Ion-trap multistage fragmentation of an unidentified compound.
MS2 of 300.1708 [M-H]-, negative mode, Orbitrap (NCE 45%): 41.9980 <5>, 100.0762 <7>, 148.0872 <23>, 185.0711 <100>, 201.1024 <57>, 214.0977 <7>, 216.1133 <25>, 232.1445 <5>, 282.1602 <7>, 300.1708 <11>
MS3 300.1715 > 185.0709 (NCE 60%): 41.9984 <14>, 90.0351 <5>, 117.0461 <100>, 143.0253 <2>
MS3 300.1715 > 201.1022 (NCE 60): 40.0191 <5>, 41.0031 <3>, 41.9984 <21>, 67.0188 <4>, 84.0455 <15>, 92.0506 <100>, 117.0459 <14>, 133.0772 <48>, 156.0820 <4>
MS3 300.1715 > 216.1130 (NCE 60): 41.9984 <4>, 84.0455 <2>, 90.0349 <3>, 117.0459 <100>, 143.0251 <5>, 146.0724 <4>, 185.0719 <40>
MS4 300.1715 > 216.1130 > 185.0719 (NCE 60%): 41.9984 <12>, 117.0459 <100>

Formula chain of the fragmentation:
C17H22N3O2- -(C6H13NO)-> C11H9N2O-
C17H22N3O2- -(C5H9NO)-> C12H13N2O-
C17H22N3O2- -(C5H8O)-> C12H14N3O- -(CH5N)-> C11H9N2O-
{"formula": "C17H23N3O2", "smiles": "CCCCC(=O)NN=C(C)c1cccc(NC(=O)C2CC2)c1"}
